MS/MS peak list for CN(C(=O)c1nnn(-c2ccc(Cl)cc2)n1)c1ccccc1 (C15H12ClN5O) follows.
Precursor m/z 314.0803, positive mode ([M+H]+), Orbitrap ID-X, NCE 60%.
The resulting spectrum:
Moderate [5-30%]: [75.0224 [C6H3+], 90.0334 [C6H4N+], 104.0489 [C7H6N+], 106.0647 [C7H8N+], 110.9991 [C6H4Cl+], 118.0645 [C8H8N+], 131.0598, 144.0311, 159.0548, 243.0552]
Intense [above 30% of base peak]: [98.9991, 126.0099, 127.0178, 129.0096, 139.0052, 147.0673]
